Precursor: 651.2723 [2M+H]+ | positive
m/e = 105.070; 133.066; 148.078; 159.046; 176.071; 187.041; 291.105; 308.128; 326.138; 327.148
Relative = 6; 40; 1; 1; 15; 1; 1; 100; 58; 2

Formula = C19H19NO4
Groups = carboxylic acid; amide; benzene ring
Smiles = O=C(O)c1cccc(CCNC(=O)C2COc3ccccc3C2)c1
Instrument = Bruker timsTOF Pro 2
Collision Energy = 20/40/60 eV combined
Ccs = 242.7
